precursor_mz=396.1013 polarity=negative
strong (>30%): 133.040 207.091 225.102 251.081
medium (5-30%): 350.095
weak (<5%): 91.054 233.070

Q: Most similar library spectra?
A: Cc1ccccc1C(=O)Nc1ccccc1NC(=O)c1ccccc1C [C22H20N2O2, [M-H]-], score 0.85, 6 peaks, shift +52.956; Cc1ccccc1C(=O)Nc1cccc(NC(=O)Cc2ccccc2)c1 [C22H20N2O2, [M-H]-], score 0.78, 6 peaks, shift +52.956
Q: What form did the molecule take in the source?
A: [M+HCOO]-
Q: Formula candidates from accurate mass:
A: C12H19F5NO3P (+2.4 ppm), C11H18F5N3O2S (-2.5 ppm), C19H17N3O2S (-3.0 ppm), C19H14FN3O3 (+3.4 ppm); 50 CHNOPSFCl formulas within 5 ppm
Q: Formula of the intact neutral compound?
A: C19H17N3O2S
Q: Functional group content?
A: amide; urea; benzene ring; thiophene
Q: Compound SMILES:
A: Cc1ccccc1C(=O)Nc1ccccc1NC(=O)Nc1cccs1
Q: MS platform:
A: Orbitrap ID-X
Q: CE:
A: merged NCE 15/20/60
